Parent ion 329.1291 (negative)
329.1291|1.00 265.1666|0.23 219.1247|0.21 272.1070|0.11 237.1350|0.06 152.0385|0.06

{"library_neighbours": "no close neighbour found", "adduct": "[M-H]-", "neutral_mass": "330.1362", "formula": "C13H22N4O4S", "groups": "amide; sulfonamide; pyridine", "smiles": "CCOCCNS(=O)(=O)c1cccc(N(C)CC(=O)NC)n1", "instrument": "Orbitrap ID-X", "collision_energy": "20% (normalized)"}
